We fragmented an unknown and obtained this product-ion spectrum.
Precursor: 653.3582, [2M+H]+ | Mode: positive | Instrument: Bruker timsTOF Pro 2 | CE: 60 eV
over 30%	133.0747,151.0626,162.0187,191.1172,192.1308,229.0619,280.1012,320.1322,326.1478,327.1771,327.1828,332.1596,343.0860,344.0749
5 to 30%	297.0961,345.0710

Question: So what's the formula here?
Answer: C18H22N4O2
Question: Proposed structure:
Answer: CCn1cc(CC(=O)N2CC(C)C(=O)N(C)c3ccccc32)cn1
